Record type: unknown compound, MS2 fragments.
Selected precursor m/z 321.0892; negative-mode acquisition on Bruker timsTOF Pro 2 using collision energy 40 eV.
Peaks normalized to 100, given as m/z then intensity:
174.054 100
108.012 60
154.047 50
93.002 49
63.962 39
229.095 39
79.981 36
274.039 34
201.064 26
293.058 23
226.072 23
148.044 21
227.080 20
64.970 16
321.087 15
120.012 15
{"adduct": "[M-H]-", "formula": "C13H17F3N2O2S", "smiles": "c1cc(N2CCC(NS(=O)(=O)CC)C2)ccc1C(F)(F)F", "name": "N-{1-[4-(trifluoromethyl)phenyl]pyrrolidin-3-yl}ethane-1-sulfonamide"}
